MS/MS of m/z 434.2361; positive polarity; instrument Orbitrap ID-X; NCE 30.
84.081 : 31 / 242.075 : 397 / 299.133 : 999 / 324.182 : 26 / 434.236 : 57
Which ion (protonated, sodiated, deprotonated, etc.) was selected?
[M+H]+
MONOISOTOPIC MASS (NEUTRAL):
433.2300
Which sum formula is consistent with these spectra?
C25H31N5S
Note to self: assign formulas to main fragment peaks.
299.133 C16H19N4S+; 242.075 C13H12N3S+; 84.081 C5H10N+
Give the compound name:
3-[4-METHYL-2-(4-METHYLPIPERAZIN-1-YL)QUINOLIN-6-YL]-1-[2-(3-METHYLPHENYL)ETHYL]THIOUREA
Structure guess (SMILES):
Cc1cccc(CCNC(=S)Nc2ccc3nc(N4CCN(C)CC4)cc(C)c3c2)c1
